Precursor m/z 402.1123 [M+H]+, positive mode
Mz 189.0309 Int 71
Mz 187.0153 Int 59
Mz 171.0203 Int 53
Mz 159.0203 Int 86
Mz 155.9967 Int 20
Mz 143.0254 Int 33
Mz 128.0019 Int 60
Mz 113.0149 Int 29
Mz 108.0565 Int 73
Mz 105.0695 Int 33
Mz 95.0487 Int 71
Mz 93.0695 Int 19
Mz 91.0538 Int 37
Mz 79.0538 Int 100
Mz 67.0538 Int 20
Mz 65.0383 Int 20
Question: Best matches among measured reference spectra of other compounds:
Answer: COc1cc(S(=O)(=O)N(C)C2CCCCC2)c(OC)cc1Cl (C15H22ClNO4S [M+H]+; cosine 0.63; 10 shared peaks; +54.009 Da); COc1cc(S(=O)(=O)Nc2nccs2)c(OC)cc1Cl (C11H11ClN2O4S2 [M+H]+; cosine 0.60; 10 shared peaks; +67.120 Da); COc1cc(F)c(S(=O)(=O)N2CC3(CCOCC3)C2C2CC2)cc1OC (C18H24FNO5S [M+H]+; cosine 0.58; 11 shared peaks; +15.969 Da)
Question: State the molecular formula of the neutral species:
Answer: C18H24ClNO5S
Question: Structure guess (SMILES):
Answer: COc1cc(Cl)c(S(=O)(=O)N2CC3(CCOCC3)C2C2CC2)cc1OC
Question: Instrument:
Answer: Orbitrap ID-X
Question: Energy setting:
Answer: 60% (normalized)
